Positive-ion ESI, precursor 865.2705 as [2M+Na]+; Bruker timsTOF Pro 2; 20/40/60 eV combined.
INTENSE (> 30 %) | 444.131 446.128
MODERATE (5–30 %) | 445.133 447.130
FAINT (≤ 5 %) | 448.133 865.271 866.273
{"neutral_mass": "421.1404", "formula": "C20H24ClN3O5", "rdbe": "10"}
